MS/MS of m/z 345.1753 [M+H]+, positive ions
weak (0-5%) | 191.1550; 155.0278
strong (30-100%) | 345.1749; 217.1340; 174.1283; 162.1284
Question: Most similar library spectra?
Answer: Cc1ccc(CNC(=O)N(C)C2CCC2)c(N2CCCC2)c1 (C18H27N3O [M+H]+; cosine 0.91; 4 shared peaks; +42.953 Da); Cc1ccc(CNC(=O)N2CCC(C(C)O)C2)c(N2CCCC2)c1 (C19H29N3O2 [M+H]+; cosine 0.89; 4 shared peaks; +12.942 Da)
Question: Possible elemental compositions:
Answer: C18H24N4OS (+2.7 ppm), C14H24N4O6 (-4.5 ppm), C14H30ClFN2O2S (-5.9 ppm), C12H27Cl2FN6 (+6.4 ppm), C18H21FN4O2 (+9.2 ppm); 50 CHNOPSFCl formulas within 10 ppm
Question: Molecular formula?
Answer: C18H24N4OS
Question: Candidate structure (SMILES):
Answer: Cc1ncsc1CNC(=O)NCc1ccccc1N1CCCCC1
Question: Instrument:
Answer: Bruker timsTOF Pro 2
Question: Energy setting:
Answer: 20 eV
Question: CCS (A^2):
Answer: 178.2
